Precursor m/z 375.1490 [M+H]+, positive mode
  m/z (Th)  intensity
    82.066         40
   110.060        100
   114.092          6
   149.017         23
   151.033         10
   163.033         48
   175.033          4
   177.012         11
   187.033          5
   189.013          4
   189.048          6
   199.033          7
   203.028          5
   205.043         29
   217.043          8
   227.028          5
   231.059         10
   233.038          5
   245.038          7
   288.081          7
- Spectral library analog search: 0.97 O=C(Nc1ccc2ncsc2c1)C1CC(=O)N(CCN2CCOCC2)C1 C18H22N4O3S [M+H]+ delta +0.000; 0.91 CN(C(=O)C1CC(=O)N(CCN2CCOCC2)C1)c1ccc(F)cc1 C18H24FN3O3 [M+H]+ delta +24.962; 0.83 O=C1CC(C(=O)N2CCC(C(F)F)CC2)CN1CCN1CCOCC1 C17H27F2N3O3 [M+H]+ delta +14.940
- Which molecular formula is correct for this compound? C18H22N4O3S
- Precursor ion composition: C18H23N4O3S+
- Please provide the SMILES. O=C(Nc1ccc2scnc2c1)C1CC(=O)N(CCN2CCOCC2)C1
- Which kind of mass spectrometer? Bruker timsTOF Pro 2
- Which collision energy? 60 eV
- CCS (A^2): 187.4
